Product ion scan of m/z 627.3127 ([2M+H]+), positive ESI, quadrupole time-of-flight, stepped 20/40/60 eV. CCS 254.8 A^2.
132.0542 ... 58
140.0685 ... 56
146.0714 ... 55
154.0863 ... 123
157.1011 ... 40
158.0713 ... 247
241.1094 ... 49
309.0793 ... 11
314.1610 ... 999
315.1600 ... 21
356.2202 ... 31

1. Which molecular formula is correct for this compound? C16H19N5O2
2. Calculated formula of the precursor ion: C32H39N10O4+
3. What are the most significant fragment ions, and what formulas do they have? 314.1610 C16H20N5O2+, 158.0713 C9H8N3+, 154.0863 C8H12NO2+
4. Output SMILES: CN(C)C(=O)C1CC(=O)N(C2CN(c3ccncc3C#N)C2)C1
5. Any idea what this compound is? 1-[1-(3-cyanopyridin-4-yl)azetidin-3-yl]-N,N-dimethyl-5-oxopyrrolidine-3-carboxamide
